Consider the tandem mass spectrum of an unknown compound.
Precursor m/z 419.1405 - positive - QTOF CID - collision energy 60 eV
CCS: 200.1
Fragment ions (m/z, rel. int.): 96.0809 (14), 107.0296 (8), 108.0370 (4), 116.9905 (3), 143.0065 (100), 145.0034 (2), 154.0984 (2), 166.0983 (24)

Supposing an [M+H]+ ion, M works out to 419.1405 - 1.0073 = 418.1332 Da.
Of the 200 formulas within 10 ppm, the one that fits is C19H20ClFN6O2 (+2.9 ppm, RDBE 12).
Observed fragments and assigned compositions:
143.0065 C7H5ClF+, loss of C12H16N6O2
108.0370 C7H5F+, loss of C12H16ClN6O2
107.0296 C7H4F+, loss of C12H17ClN6O2
Spectrum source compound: O=C(Cn1nc2n(c1=O)CCCCC2)Nc1ccnn1Cc1ccc(Cl)c(F)c1, C19H20ClFN6O2.
Heads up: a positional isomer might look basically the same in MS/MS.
